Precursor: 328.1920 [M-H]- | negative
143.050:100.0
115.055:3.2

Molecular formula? C20H27NO3. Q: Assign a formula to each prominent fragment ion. 143.050 C10H7O-, 115.055 C9H7-. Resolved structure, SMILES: C(CC)(CC)(CCO)NC(=O)C(C)Oc1cccc2ccccc12. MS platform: Bruker timsTOF Pro 2. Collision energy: 60 eV. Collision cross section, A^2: 181.6.
